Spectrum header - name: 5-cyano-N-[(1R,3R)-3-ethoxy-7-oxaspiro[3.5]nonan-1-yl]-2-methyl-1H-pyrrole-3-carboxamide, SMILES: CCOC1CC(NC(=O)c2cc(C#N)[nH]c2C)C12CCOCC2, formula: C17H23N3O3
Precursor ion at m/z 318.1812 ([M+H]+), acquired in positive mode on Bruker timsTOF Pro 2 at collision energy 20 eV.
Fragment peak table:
strong (>30%): 133.0399 [C7H5N2O+] 140.1073 [C8H14NO+]
medium (5-30%): 123.0808 [C8H11O+] 186.1489 [C10H20NO2+] 272.1399 [C15H18N3O2+] 318.1817 [C17H24N3O3+]
weak (<5%): 93.0706 [C7H9+] 95.0861 [C7H11+] 96.0811 [C6H10N+] 122.0969 [C8H12N+] 169.1224 [C10H17O2+]
